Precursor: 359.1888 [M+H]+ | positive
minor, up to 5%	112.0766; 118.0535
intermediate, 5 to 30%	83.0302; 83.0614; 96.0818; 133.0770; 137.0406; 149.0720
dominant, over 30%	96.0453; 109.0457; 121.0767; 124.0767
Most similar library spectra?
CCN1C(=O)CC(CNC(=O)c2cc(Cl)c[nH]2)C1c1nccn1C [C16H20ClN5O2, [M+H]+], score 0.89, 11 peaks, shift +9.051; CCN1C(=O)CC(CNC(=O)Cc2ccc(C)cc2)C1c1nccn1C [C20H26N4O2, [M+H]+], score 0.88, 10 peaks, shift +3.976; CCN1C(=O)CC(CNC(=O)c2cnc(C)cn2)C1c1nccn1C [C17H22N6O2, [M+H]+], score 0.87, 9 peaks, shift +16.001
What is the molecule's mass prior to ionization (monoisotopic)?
358.1805
Molecular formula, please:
C19H23FN4O2
Major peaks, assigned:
137.0406 C8H6FO+; 109.0457 C7H6F+; 83.0614 C4H7N2+
What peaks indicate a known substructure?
109.0457 = fluorobenzyl
IHD?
10
Detected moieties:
amide; lactam; benzene ring; imidazole; aryl fluoride
Propose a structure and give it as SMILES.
CCN1C(=O)CC(CNC(=O)c2cc(F)ccc2C)C1c1nccn1C
Which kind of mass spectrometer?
Bruker timsTOF Pro 2
Which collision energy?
60 eV
Collision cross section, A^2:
186.0
